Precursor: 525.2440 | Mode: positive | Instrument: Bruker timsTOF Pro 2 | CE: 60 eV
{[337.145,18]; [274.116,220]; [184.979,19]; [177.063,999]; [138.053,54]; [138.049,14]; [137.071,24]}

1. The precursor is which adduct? [2M+Na]+
2. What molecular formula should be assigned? C12H17N3O3
3. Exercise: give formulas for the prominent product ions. 274.116 C12H17N3NaO3+; 138.053 C5H9NNaO2+
4. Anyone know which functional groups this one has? carboxylic acid; amide; pyrrolidine; pyrazole
5. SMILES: CCn1ccc(CC(=O)N2CCCC2C(=O)O)n1
